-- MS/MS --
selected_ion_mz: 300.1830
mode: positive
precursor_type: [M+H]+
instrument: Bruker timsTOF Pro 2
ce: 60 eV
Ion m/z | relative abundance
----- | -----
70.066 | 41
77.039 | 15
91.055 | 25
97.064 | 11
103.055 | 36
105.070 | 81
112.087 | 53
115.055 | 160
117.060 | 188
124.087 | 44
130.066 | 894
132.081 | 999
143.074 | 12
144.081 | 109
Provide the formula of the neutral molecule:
C16H21N5O
Structure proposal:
CCc1nnc(CN2Cc3ccccc3CC2C(N)=O)n1C
